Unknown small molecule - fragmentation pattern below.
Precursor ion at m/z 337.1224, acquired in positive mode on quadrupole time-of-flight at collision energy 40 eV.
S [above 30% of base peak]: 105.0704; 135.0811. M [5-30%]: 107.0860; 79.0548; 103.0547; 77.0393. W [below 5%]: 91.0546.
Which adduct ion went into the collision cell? [M+H]+. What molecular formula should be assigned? C16H20N2O4S. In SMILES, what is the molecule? COc1ccc(C)cc1CS(=O)C(C)C(=O)Nc1cc(C)no1.
